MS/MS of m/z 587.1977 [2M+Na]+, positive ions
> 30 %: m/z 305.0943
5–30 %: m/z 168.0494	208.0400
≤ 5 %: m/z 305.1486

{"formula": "C13H18N2O3S", "smiles": "Cc1nc(CCCC(=O)N2CCCC2C(=O)O)cs1", "instrument": "Bruker timsTOF Pro 2", "collision_energy": "20/40/60 eV combined", "ccs": "223.4"}
